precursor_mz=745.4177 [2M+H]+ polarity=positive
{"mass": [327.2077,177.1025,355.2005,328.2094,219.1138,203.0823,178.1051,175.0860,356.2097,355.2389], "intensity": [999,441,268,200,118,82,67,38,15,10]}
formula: C21H28N2O4
rdbe: 9
smiles: CC(CC(=O)O)(C(=O)Nc1ccc(N2CCCC2=O)cc1)C1CCCCC1
name: 3-cyclohexyl-3-methyl-3-{[4-(2-oxopyrrolidin-1-yl)phenyl]carbamoyl}propanoic acid
instrument: Bruker timsTOF Pro 2
collision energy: 60 eV
ccs: 278.8
